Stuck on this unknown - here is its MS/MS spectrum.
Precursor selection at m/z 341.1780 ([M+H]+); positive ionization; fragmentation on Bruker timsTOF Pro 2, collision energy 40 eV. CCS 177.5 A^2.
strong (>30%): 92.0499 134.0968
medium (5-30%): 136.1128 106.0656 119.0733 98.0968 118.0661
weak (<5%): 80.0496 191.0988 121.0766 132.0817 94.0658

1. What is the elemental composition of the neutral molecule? C19H21FN4O
2. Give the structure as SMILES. CC(C)C(c1cccnc1)N(C)Cc1nc(-c2ccc(F)cc2)no1
3. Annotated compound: {[3-(4-fluorophenyl)-1,2,4-oxadiazol-5-yl]methyl}(methyl)[2-methyl-1-(pyridin-3-yl)propyl]amine
